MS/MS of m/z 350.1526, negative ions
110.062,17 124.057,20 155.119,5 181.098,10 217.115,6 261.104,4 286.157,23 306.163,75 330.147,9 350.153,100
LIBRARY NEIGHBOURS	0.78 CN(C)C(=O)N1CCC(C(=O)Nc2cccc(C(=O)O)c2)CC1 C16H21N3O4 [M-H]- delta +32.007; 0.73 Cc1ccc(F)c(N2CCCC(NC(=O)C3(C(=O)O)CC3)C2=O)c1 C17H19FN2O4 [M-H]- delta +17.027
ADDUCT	[M-H]-
NEUTRAL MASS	351.1594
CANDIDATE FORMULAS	C17H22FN3O4 (+1.3 ppm), C12H25F4N3O2S (-1.4 ppm), C16H27ClFNO4 (-4.0 ppm), C11H23FN7O3P (+4.2 ppm); 50 CHNOPSFCl formulas within 10 ppm
FORMULA	C17H22FN3O4
FRAGMENTS	330.147 C17H20N3O4-; 306.163 C16H21FN3O2-; 261.104 C14H14FN2O2-; 217.115 C13H14FN2-; 181.098 C9H13N2O2-; 155.119 C8H15N2O-; 124.057 C7H7FN-; 110.062 C6H8NO-
SMILES	C(=O)(N(C)C)N1CCC(C(=O)Nc2cc(C(=O)O)c(C)cc2F)CC1
INSTRUMENT	Bruker timsTOF Pro 2
COLLISION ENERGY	20 eV
CCS	187.6
